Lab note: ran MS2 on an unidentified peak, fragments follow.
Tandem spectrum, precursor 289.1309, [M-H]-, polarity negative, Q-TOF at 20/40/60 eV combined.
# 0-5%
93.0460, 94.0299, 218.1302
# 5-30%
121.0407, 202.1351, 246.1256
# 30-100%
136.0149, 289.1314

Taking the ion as [M-H]-, the neutral mass is 289.1309 + 1.0073 = 290.1382 Da.
Even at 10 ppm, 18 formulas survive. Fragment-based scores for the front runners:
C14H18N4O3 +1.0 ppm, 100%
C9H19ClN8O +3.9 ppm, 88%
C12H17F3N4O +9.4 ppm, 87%
Fragment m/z 218.1302 (C12H16N3O-) is derivable from C14H18N4O3 only; C9H19ClN8O lacks the atoms for it.
Best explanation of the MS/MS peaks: C14H18N4O3 (+1.0 ppm, RDBE 8).
Peak-by-peak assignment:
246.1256 C13H16N3O2-, loss of isocyanic acid (CHNO)
218.1302 C12H16N3O-, loss of C2HNO2
136.0149 C5H2N3O2-, loss of C9H15NO
121.0407 C6H5N2O-, loss of C8H12N2O2
Everything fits N#Cc1cn(CCC(=O)NC2CCCCC2)c(=O)[nH]c1=O, a C14H18N4O3 molecule.
